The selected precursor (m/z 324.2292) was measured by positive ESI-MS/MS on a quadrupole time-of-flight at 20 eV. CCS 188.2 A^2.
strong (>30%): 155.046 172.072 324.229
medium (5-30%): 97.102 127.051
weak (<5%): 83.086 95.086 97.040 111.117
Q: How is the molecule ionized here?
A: [M+H]+
Q: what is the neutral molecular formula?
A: C17H29N3O3
Q: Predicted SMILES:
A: CC(C)(C)C1CCCC(NC(=O)COCc2nc(C)no2)CC1
